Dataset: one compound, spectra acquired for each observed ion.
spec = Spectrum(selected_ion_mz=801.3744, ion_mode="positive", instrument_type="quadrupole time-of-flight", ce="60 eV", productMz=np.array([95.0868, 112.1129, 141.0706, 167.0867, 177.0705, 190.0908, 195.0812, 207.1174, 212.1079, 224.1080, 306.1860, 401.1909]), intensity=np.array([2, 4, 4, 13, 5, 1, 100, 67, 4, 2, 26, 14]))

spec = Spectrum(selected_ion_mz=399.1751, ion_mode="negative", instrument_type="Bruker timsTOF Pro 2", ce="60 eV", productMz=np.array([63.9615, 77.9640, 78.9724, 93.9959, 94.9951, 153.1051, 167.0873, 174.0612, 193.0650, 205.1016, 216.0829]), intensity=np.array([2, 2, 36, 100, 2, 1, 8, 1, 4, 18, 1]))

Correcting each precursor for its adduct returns 400.1836 from 801.3744 as [2M+H]+, 400.1824 from 399.1751 as [M-H]-.
FORMULA	C22H28N2O3S
FRAGMENTS	from the [2M+H]+ precursor, 306.1860 C21H24NO+, 212.1079 C14H14NO+, 195.0812 C14H11O+, 177.0705 C14H9+, 167.0867 C13H11+
SMILES	CS(=O)(=O)NC1CCCCC1CNC(=O)C1CC1c1ccc2ccccc2c1
